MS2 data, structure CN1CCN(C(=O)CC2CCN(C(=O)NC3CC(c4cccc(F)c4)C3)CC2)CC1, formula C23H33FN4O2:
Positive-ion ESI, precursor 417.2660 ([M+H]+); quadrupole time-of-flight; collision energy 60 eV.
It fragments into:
strong (>30%): 82.0655 101.1081
medium (5-30%): 79.0545 81.0701 98.0842 99.0923 126.0925 127.0887
weak (<5%): 83.0492 95.0497 109.0452 124.0765 152.0714 209.1293 209.1655 252.1706
